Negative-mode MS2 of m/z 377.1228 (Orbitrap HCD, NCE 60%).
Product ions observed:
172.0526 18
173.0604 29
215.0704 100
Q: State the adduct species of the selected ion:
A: [M-H]-
Q: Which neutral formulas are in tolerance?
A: C10H19ClF4N8O (-1.5 ppm), C19H22O8 (-3.7 ppm), C11H22F4N6S2 (+4.6 ppm); 64 CHNOPSFCl formulas within 5 ppm
Q: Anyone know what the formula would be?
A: C19H22O8
Q: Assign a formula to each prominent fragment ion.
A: 215.0704 C13H11O3-, 173.0604 C11H9O2-, 172.0526 C11H8O2-
Q: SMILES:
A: CC(=O)c1c(C)cc2cccc(O)c2c1OC1OC(CO)C(O)C(O)C1O
